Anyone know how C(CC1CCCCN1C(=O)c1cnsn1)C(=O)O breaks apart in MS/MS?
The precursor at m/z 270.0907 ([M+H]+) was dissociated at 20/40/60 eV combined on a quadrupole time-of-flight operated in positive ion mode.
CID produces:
(84.9860 4.7);(85.9700 26.8);(95.0861 2.4);(112.9808 100.0);(123.0807 6.0);(138.0919 3.4);(234.0698 3.0);(252.0805 51.4);(270.0908 2.0)
CCS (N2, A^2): 155.5
